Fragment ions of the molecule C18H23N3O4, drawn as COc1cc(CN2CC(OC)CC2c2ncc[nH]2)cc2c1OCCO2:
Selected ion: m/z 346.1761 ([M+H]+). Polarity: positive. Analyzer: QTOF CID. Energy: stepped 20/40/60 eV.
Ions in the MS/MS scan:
moz = 77.039, h = 7, annotation = C6H5+; moz = 91.055, h = 2, annotation = C7H7+; moz = 120.021, h = 4; moz = 151.076, h = 3, annotation = C9H11O2+; moz = 153.055, h = 5, annotation = C8H9O3+; moz = 161.060, h = 2, annotation = C10H9O2+; moz = 179.071, h = 100, annotation = C10H11O3+; moz = 278.139, h = 11, annotation = C15H20NO4+; moz = 346.177, h = 6, annotation = C18H24N3O4+
CCS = 181.6
